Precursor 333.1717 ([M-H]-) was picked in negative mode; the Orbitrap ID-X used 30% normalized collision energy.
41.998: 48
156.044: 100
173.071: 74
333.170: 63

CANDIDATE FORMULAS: C20H22N4O (-1.2 ppm), C12H24ClFN8 (-2.0 ppm), C13H19FN10 (+3.5 ppm), C9H24F2N6O5 (+4.0 ppm), C8H25F2N8O2P (-4.9 ppm); 16 CHNOPSFCl formulas within 5 ppm
FORMULA: C20H22N4O
FRAGMENTS: 41.998 CNO-
DIAGNOSTIC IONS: 41.998 = cyanate
SMILES: c1(CCC(=O)NCC2CCCN2c2ccccn2)ccc(C#N)cc1
NAME: 3-(4-cyanophenyl)-N-((1-(pyridin-2-yl)pyrrolidin-2-yl)methyl)propanamide
